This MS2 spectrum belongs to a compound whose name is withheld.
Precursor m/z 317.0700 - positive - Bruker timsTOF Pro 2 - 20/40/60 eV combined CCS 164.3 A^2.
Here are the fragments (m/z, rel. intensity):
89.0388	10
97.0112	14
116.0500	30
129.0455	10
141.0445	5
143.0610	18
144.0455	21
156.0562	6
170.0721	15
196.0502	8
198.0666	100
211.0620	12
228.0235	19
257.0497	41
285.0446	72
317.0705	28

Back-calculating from [M+H]+, 317.0700 - 1.0073 yields a neutral mass of 316.0627 Da.
At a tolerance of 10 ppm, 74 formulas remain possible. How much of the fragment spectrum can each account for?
C14H12N4O3S -0.9 ppm, 100%
C9H13ClN8OS +1.8 ppm, 98%
C9H7F3N8O2 -5.3 ppm, 100%
Coverage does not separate C14H12N4O3S from C9H7F3N8O2; the formula is C14H12N4O3S (-0.9 ppm, RDBE 11).
Identify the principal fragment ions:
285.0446 C13H9N4O2S+, loss of methanol (CH4O)
257.0497 C12H9N4OS+, loss of C2H4O2
228.0235 C11H6N3OS+, loss of C3H7NO2
211.0620 C11H7N4O+, loss of C3H6O2S
196.0502 C11H6N3O+, loss of C3H7NO2S
Substructure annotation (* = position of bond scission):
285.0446 *C(=O)CSc1nc2c(cnn2-c2ccccc2)c(=O)[nH]1
257.0497 *CSc1nc2c(cnn2-c2ccccc2)c(=O)[nH]1
211.0620 *c1nc2c(cnn2-c2ccccc2)c(=O)[nH]1
Everything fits COC(=O)CSc1nc2c(cnn2-c2ccccc2)c(=O)[nH]1, a C14H12N4O3S molecule.
